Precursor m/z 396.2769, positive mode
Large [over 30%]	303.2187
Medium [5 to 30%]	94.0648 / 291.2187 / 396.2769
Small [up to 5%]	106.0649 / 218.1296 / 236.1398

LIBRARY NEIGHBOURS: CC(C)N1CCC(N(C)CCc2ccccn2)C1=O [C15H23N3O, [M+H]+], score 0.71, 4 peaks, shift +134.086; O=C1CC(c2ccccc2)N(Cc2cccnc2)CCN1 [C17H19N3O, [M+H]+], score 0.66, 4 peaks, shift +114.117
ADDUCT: [M+H]+
FORMULA: C23H33N5O
RDBE: 10
GROUPS: amide; secondary amine; pyridine; piperidine; pyrazole
SMILES: CCCn1nc(C(=O)N2CCCCC2)c2c1CCC(NCCc1ccncc1)C2
INSTRUMENT: Orbitrap ID-X
COLLISION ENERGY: 20% (normalized)
